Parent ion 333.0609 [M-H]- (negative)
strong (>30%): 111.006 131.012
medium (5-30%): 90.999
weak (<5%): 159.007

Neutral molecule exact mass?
334.0678
Write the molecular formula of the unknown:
C15H9F3N4O2
What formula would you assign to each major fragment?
159.007 C7H2F3O-; 131.012 C6H2F3-; 111.006 C6HF2-; 90.999 C6F-
Present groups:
amide; benzene ring; pyridine; aryl fluoride
Identify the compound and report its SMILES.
O=C(NCc1nc(-c2ccccn2)no1)c1cc(F)c(F)c(F)c1
Instrument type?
Bruker timsTOF Pro 2
Energy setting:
60 eV
Collision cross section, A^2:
176.4
